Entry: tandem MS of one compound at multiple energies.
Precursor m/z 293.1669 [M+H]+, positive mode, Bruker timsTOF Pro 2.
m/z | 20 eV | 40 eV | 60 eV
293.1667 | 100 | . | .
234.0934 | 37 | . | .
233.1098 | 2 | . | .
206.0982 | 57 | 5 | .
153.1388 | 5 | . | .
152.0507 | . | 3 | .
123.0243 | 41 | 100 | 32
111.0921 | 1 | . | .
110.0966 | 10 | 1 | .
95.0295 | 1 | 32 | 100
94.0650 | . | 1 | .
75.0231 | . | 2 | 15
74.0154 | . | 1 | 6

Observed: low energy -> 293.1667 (C16H22FN2O2+) base peak; high energy -> 95.0295 (C6H4F+) base peak.
1. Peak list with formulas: 234.0934 C13H13FNO2+; 206.0982 C12H13FNO+; 123.0243 C7H4FO+; 110.0966 C7H12N+; 95.0295 C6H4F+; 75.0231 C6H3+
2. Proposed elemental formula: C16H21FN2O2
3. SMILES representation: CCCNC(=O)C1CCN(C(=O)c2cccc(F)c2)CC1
